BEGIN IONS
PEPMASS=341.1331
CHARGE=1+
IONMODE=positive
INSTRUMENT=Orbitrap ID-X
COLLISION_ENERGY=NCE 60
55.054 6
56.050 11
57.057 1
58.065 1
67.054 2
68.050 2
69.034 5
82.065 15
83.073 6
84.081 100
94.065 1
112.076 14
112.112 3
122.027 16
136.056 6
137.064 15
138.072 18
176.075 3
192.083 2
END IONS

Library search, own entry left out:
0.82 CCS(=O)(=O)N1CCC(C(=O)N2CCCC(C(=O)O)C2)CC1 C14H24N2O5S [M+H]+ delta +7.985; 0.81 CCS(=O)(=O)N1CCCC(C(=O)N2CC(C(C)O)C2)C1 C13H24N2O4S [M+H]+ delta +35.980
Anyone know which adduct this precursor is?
[M+H]+
Mass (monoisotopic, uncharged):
340.1257
Formula:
C16H21FN2O3S
Product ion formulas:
138.072 C8H9FN+; 122.027 C3H8NO2S+; 84.081 C5H10N+
Signature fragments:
84.081 = tetrahydropyridinium (piperidine type)
Identify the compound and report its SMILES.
c12cc(F)ccc1N(C(=O)C1CCN(S(=O)(=O)CC)CC1)CC2
